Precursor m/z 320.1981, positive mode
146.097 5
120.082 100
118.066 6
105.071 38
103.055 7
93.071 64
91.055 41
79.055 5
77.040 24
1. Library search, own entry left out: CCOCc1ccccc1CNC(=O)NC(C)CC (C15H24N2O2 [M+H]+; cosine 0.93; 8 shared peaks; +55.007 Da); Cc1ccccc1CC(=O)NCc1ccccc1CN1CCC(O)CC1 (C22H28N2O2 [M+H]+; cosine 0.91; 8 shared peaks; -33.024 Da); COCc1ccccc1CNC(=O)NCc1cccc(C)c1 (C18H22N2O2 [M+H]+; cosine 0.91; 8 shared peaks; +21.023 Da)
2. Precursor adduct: [M+H]+
3. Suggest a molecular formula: C17H25N3O3
4. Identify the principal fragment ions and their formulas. 120.082 C8H10N+, 105.071 C8H9+, 93.071 C7H9+, 91.055 C7H7+, 77.040 C6H5+
5. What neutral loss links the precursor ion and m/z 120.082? C9H16N2O3
6. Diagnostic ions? 91.055 = benzyl/tropylium; 77.040 = phenyl
7. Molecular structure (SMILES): CC(=O)NC(C)C(=O)NCc1ccccc1CN1CCOCC1
8. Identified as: (2S)-2-acetamido-N-({2-[(morpholin-4-yl)methyl]phenyl}methyl)propanamide
9. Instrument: Bruker timsTOF Pro 2
10. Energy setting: 60 eV
